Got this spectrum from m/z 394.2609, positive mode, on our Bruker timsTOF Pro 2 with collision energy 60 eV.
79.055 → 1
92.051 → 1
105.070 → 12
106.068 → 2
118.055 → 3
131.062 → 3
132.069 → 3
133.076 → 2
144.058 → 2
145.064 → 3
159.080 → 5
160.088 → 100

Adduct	[M+H]+
Candidate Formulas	C23H31N5O (+1.9 ppm), C20H37F2NO2S (+5.9 ppm), C17H36FN5O2S (-9.5 ppm); 25 CHNOPSFCl formulas within 10 ppm
Formula	C23H31N5O
Precursor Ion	C23H32N5O+
Fragments	160.088 C9H10N3+; 132.069 C8H8N2+; 105.070 C8H9+
Smiles	Cc1nn(C)c2ncc(CNCc3ccccc3CN3CC(C)OC(C)C3)cc12
